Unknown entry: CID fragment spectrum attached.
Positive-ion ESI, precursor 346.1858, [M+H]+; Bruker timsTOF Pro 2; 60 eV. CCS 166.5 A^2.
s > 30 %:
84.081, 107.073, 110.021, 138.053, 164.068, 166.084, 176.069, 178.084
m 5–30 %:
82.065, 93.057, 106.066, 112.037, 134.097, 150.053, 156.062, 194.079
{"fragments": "176.069 C8H9F3N+, 166.084 C7H11F3N+, 84.081 C5H10N+", "diagnostic_ions": "84.081 = tetrahydropyridinium (piperidine type)", "formula": "C15H22F3N5O", "groups": "amide, tertiary amine, piperidine, pyrrolidine, trifluoromethyl", "smiles": "O=C(C1CCN(CC(F)(F)F)CC1)N1CCCC1Cn1ccnn1"}
